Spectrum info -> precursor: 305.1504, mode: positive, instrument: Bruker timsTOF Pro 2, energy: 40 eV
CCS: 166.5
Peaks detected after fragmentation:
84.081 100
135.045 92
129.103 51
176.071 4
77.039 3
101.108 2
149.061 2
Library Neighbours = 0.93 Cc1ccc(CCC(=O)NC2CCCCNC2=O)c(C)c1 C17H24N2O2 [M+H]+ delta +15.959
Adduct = [M+H]+
Formula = C16H20N2O4
Fragments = 176.071 C10H10NO2+; 135.045 C8H7O2+; 129.103 C6H13N2O+; 84.081 C5H10N+
Diagnostic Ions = 135.045 = methylenedioxybenzyl or methoxybenzoyl; 77.039 = phenyl
Smiles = O=C(CCc1ccc2c(c1)OCO2)NC1CCCCNC1=O
